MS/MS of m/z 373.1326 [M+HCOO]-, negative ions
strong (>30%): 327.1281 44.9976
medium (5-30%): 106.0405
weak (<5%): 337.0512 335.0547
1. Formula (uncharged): C17H20N4OS
2. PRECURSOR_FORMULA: C18H21N4O3S-
3. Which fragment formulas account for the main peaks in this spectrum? 327.1281 C17H19N4OS-; 106.0405 C5H4N3-
4. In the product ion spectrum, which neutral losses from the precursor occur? CH2O2 (formic acid from the adduct) to 327.1281
5. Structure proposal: O=C(NCCn1ccn2nccc12)C1(c2cccs2)CCCC1
6. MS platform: Orbitrap ID-X
7. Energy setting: NCE 15%
